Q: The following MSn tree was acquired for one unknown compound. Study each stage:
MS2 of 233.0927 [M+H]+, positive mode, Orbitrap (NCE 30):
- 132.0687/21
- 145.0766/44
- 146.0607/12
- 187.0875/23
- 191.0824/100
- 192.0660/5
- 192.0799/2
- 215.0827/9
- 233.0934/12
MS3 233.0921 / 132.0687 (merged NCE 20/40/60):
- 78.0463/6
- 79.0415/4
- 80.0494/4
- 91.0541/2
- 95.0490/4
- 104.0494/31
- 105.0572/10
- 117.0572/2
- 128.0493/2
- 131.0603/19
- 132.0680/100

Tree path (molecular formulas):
C12H13N2O3+, minus C4H5O3 gives C8H8N2+
Neutral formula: C12H12N2O3. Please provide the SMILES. CC(=O)Nc1cccc2c1ccn2CC(=O)O.
